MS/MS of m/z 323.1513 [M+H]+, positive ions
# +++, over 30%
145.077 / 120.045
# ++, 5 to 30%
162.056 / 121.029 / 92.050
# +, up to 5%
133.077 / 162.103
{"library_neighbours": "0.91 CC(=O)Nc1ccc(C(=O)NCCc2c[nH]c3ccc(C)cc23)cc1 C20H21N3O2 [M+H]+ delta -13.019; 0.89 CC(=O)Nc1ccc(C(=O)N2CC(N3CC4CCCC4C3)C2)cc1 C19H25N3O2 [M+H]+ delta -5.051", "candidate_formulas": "C11H18N10S (+1.1 ppm), C7H21ClF2N8O2 (-1.2 ppm), C18H18N4O2 (+3.3 ppm), C10H22N6O4S (+5.3 ppm); 37 CHNOPSFCl formulas within 10 ppm", "formula": "C18H18N4O2", "precursor_ion": "C18H19N4O2+", "smiles": "CC(=O)Nc1ccc(C(=O)NCCc2nc3ccccc3[nH]2)cc1", "name": "N-[2-(1H-1,3-benzodiazol-2-yl)ethyl]-4-acetamidobenzamide", "instrument": "Bruker timsTOF Pro 2", "collision_energy": "40 eV", "ccs": "184.9"}
